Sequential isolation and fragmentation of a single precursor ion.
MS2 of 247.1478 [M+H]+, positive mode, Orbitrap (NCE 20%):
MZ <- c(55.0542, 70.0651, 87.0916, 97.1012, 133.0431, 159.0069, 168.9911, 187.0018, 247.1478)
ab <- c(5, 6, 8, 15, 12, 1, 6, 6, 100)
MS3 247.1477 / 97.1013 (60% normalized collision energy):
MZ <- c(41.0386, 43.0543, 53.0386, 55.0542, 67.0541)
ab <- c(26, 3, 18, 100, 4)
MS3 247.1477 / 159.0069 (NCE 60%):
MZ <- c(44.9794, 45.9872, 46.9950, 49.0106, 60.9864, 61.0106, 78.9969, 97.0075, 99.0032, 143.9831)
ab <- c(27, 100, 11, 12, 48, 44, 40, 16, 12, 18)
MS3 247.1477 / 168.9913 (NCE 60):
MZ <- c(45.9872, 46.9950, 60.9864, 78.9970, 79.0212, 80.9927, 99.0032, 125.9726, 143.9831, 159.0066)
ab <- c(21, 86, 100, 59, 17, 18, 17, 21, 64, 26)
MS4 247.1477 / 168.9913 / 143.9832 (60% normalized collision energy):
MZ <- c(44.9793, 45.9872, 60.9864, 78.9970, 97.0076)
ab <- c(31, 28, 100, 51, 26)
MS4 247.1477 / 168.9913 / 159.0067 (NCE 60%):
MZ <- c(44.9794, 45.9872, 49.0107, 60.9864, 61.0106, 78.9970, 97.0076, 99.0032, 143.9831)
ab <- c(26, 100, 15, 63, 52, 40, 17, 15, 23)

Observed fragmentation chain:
C11H23N2O2S+, minus C4H10N2O2S gives C7H13+
Question: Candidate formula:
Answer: C11H22N2O2S
Question: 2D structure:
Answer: NC1CCN(S(=O)(=O)CC2CCCCC2)C1
